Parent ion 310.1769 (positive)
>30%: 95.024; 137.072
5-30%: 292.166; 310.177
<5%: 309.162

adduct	[M+H]+
candidate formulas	C16H19N7 (-1.8 ppm), C15H23N3O4 (+2.5 ppm), C13H28FN3S2 (-4.0 ppm), C13H20FN7O (-5.5 ppm); 20 CHNOPSFCl formulas within 10 ppm
formula	C15H23N3O4
fragments	292.166 C15H22N3O3+, 137.072 C7H9N2O+, 95.024 C4H3N2O+
smiles	O=C(O)CC1(CNC(=O)c2ccn(C(C)C)n2)CCOCC1
name	2-[4-({[1-(propan-2-yl)-1H-pyrazol-3-yl]formamido}methyl)oxan-4-yl]acetic acid
instrument	Bruker timsTOF Pro 2
collision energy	stepped 20/40/60 eV
ccs	173.4
